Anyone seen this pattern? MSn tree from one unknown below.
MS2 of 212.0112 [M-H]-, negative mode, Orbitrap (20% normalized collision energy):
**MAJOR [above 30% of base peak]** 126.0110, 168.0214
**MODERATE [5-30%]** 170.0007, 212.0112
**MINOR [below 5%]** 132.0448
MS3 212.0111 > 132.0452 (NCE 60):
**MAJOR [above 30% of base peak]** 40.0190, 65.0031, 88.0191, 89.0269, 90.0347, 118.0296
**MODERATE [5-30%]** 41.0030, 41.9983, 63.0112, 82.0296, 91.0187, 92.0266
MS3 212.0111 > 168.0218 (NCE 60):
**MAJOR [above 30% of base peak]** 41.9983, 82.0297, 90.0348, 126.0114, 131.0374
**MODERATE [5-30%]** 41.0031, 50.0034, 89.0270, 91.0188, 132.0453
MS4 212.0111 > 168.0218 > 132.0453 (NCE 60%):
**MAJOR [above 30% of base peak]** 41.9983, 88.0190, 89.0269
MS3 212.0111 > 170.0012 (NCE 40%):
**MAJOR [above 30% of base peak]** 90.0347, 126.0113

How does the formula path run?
C9H7ClNO3- -(CHClO2)-> C8H6NO-
C9H7ClNO3- -(CO2)-> C8H7ClNO- -(ClH)-> C8H6NO-
C9H7ClNO3- -(C2H2O)-> C7H5ClNO2-
1. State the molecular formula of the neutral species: C9H8ClNO3
2. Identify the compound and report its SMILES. CC(=O)Nc1cc(Cl)ccc1C(=O)O
3. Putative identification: 2-acetamido-4-chlorobenzoic acid
